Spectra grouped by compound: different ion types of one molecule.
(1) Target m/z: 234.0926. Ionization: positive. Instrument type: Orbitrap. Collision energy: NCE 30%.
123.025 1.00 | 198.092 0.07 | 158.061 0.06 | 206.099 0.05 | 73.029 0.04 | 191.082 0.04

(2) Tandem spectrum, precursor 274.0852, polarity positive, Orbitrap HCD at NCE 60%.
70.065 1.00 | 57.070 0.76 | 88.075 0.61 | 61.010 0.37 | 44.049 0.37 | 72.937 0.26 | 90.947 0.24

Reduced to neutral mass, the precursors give 251.0959 from 234.0926 as [M+H-H2O]+; 251.0960 from 274.0852 as [M+Na]+.
Question: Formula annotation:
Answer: C13H14FNO3
Question: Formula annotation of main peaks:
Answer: from the [M+H-H2O]+ precursor, 206.099 C12H13FNO+; 198.092 C10H13FNO2+; 123.025 C7H4FO+; 73.029 C3H5O2+
Question: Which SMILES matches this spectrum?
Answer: O=C(O)C1CCCN(C(=O)c2ccc(F)cc2)C1
